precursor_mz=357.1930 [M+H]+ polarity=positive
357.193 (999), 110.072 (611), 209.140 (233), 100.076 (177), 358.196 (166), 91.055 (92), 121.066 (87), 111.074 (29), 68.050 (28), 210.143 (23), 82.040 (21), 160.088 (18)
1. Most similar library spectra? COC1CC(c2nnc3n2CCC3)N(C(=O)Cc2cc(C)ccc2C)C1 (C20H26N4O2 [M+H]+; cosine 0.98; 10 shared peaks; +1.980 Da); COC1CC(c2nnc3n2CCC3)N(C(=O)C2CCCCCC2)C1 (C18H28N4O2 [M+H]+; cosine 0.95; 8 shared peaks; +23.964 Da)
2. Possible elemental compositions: C19H24N4O3 (+2.5 ppm), C18H29ClN2O3 (-2.7 ppm), C15H29FO8 (+3.0 ppm), C12H21FN10O2 (+6.8 ppm), C14H22F2N8O (-7.7 ppm); 48 CHNOPSFCl formulas within 10 ppm
3. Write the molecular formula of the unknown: C19H24N4O3
4. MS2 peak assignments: 209.140 C10H17N4O+; 110.072 C5H8N3+; 100.076 C5H10NO+
5. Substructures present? amide, methoxy, benzene ring, pyrrolidine
6. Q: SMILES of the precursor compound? COc1ccccc1CC(=O)N1CC(OC)CC1c1nnc2n1CCC2
7. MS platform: Bruker timsTOF Pro 2
8. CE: stepped 20/40/60 eV
9. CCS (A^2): 183.2
